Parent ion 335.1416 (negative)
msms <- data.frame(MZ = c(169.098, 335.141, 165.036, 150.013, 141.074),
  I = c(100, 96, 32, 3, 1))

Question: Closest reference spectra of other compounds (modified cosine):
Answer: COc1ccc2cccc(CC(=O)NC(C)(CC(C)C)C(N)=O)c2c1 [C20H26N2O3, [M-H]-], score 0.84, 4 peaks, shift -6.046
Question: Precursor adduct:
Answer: [M-H]-
Question: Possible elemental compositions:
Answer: C17H21FN2O4 (+1.0 ppm), C14H26Cl2N4O (+1.5 ppm), C11H22FN6O3P (+4.1 ppm), C25H20O (-7.6 ppm), C12H19F3N6O2 (-9.8 ppm); 51 CHNOPSFCl formulas within 10 ppm
Question: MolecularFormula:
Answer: C17H21FN2O4
Question: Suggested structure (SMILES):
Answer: COc1ccc(CC(=O)N2CC3COCCC3(C(N)=O)C2)cc1F
Question: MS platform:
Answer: Bruker timsTOF Pro 2
Question: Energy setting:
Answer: 20 eV
Question: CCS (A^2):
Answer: 183.0
